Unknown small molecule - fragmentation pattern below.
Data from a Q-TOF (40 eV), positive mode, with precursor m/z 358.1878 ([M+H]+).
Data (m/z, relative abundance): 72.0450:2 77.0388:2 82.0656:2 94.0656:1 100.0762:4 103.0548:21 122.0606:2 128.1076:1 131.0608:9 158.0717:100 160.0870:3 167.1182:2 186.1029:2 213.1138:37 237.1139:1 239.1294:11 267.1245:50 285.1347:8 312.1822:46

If [M+H]+ is correct, the neutral compound is 358.1878 - 1.0073 = 357.1805 Da.
formula_candidates=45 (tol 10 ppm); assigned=C18H23N5O3; error=+1.2 ppm; rdbe=10
Main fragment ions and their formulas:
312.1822 C17H22N5O+, loss of formic acid (or H2O + CO) (CH2O2)
285.1347 C15H17N4O2+, loss of C3H7NO
267.1245 C15H15N4O+, loss of C3H9NO2
239.1294 C14H15N4+, loss of C4H9NO3
213.1138 C12H13N4+, loss of C6H11NO3
158.0717 C9H8N3+, loss of C9H16N2O3
100.0762 C5H10NO+, loss of C13H14N4O2
These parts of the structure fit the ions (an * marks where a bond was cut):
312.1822 *C1CCC(C(=O)N(C)C)CN1Cc1ncn(-c2ccccc2)n1
285.1347 *C1CCC(C(=O)O)N(Cc2ncn(-c3ccccc3)n2)C1
239.1294 *C1CCC(*)N(Cc2ncn(-c3ccccc3)n2)C1
158.0717 *Cc1ncn(-c2ccccc2)n1
The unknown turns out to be 5-(dimethylcarbamoyl)-1-[(1-phenyl-1H-1,2,4-triazol-3-yl)methyl]piperidine-2-carboxylic acid; its formula is C18H23N5O3 and its SMILES is CN(C)C(=O)C1CCC(C(=O)O)N(Cc2ncn(-c3ccccc3)n2)C1.
